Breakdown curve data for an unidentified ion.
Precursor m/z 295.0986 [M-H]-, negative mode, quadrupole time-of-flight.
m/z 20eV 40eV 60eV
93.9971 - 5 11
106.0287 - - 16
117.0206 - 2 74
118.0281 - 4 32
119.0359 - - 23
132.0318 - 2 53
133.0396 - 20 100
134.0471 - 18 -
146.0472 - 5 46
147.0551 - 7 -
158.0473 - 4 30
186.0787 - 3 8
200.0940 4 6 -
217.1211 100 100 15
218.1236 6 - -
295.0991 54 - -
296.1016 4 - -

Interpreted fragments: 217.1211 C10H13N6-, 158.0473 C7H4N5-, 146.0472 C6H4N5-, 134.0471 C5H4N5-, 132.0318 C5H2N5-, 119.0359 C5H3N4-, 117.0206 C5HN4-, 93.9971 CH4NO2S-
Neutral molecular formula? C11H16N6O2S
Annotated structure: CS(=O)(=O)N1CCCC1CNc1ncnc2nc[nH]c12
